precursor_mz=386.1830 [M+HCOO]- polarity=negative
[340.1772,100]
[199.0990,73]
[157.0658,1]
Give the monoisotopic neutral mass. 341.1852
Candidate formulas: C18H23N5O2 (-1.1 ppm), C10H25ClFN9O (-1.9 ppm), C17H27NO6 (+2.8 ppm), C12H29Cl2N7 (-4.0 ppm), C17H28ClN3O2 (-6.5 ppm); 30 CHNOPSFCl formulas within 10 ppm
Which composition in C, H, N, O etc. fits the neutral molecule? C18H23N5O2
Formula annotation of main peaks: 340.1772 C18H22N5O2-, 199.0990 C11H11N4-
What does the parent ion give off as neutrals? CH2O2 (formic acid from the adduct) to 340.1772
Structure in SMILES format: COC1(CNC(=O)N2CCn3c(nnc3-c3ccccc3)C2)CCC1
Instrument: Bruker timsTOF Pro 2
Which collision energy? 20 eV
CCS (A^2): 195.8
